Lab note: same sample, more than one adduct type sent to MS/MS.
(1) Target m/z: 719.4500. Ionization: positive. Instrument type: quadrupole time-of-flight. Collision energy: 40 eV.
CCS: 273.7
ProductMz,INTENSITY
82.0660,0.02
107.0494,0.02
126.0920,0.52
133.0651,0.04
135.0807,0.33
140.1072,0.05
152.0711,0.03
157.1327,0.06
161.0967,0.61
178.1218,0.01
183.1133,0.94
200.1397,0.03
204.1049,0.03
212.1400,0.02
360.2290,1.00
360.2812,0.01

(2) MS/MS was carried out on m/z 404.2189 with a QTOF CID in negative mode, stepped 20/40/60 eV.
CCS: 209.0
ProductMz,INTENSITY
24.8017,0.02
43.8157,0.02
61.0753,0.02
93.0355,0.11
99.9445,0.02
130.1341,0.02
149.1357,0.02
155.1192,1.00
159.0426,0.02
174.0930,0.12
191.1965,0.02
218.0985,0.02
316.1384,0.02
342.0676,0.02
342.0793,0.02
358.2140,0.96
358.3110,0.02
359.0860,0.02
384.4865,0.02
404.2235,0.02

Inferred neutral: 359.2214 from 719.4500 as [2M+H]+; 359.2207 from 404.2189 as [M+HCOO]-
1. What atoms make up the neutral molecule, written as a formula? C20H29N3O3
2. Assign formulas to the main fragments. from the [2M+H]+ precursor, 360.2290 C20H30N3O3+; 183.1133 C9H15N2O2+; 161.0967 C11H13O+; 135.0807 C9H11O+; 126.0920 C7H12NO+
3. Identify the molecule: N-[(1R,2S)-2-(4-ethoxyphenyl)cyclopropyl]-4-[(methylcarbamoyl)methyl]piperidine-1-carboxamide
4. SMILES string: CCOc1ccc(C2CC2NC(=O)N2CCC(CC(=O)NC)CC2)cc1
